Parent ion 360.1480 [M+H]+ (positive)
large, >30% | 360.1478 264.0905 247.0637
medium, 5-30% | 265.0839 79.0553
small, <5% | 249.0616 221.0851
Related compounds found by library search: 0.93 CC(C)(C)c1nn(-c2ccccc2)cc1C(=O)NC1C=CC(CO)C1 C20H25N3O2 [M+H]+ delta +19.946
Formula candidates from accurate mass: C19H22ClN3O2 (+1.9 ppm), C16H26Cl2F3N (+3.6 ppm), C25H17N3 (-4.2 ppm); 69 CHNOPSFCl formulas within 10 ppm
Composition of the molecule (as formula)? C19H22ClN3O2
Which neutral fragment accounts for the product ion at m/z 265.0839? C4H12Cl
Putative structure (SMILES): CC(C)c1c(C(=O)NC2C=CC(CO)C2)cnn1-c1ccccc1Cl
Instrument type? Bruker timsTOF Pro 2
Collision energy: 20 eV
CCS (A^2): 187.3
